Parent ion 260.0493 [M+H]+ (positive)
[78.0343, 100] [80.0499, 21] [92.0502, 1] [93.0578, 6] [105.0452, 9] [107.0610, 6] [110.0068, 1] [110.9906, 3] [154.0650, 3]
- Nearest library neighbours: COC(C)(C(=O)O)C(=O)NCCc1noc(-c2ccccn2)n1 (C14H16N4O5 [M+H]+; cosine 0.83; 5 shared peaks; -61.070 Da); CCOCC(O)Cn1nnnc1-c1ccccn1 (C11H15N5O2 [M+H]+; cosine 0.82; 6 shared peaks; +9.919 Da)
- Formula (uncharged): C12H9N3O2S
- Which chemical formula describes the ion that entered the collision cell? C12H10N3O2S+
- Assign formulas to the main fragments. 93.0578 C6H7N+, 80.0499 C5H6N+, 78.0343 C5H4N+
- Top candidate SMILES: O=c1oc(-c2cccs2)nn1Cc1ccccn1
- Which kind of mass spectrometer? Bruker timsTOF Pro 2
- Which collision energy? 60 eV
- Collision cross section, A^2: 155.2
